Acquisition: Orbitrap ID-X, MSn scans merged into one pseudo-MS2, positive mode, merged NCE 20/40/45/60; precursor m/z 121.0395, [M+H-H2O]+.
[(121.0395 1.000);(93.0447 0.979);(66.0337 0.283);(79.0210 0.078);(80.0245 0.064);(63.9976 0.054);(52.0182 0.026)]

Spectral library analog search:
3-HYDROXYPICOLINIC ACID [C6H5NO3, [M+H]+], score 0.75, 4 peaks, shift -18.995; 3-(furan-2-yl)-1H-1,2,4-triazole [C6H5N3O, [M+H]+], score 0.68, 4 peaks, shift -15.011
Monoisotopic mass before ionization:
138.0429
What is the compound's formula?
C6H6N2O2
To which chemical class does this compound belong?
Azoles / Imidazoles
Structural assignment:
c1nc[nH]c1C=CC(=O)O
Title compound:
urocanic acid
Producer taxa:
Homo sapiens
